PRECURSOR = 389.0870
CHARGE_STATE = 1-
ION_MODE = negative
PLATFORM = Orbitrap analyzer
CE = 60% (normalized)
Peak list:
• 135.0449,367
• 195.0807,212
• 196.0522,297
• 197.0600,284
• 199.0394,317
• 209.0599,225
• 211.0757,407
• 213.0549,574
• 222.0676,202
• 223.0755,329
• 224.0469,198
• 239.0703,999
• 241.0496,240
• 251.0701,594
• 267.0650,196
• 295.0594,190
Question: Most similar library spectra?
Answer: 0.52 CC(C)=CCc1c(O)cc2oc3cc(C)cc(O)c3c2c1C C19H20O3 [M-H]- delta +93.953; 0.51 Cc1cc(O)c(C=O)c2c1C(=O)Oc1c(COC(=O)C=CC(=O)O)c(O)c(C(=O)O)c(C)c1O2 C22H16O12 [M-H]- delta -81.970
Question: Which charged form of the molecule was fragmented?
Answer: [M-H]-
Question: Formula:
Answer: C19H18O9
Question: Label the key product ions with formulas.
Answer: 295.0594 C17H11O5-; 267.0650 C16H11O4-; 135.0449 C8H7O2-
Question: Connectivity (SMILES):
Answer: COCc1c(O)c(C(=O)O)c(C)c2c1OC(=O)c1c(C)cc(O)c(CO)c1O2
